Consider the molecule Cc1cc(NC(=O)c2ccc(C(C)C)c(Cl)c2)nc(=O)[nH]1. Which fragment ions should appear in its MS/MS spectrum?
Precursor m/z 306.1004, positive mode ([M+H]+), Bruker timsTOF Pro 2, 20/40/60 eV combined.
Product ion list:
m/z:89.039; intensity:2 | m/z:91.055; intensity:5 | m/z:115.055; intensity:11 | m/z:117.070; intensity:8 | m/z:125.016; intensity:25 | m/z:138.024; intensity:4 | m/z:153.047; intensity:4 | m/z:166.019; intensity:4 | m/z:181.043; intensity:100 | m/z:306.101; intensity:12
CCS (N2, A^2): 178.1
